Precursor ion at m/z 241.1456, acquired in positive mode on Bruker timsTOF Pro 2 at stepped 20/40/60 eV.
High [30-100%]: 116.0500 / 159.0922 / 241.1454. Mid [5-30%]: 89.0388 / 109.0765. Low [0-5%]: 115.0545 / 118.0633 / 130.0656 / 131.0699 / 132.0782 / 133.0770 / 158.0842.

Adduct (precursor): [M+H-H2O]+. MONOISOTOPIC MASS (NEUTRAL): 258.1481. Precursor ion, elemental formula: C14H17N4+. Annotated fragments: 159.0922 C10H11N2+; 158.0842 C10H10N2+; 130.0656 C9H8N+; 116.0500 C8H6N+; 89.0388 C7H5+. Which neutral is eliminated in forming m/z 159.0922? C4H6N2. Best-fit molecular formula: C14H18N4O. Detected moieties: amide; aniline nitrogen; benzene ring; pyrazole. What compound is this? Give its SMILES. Cc1[nH]ncc1C(=O)NC(C)CNc1ccccc1.
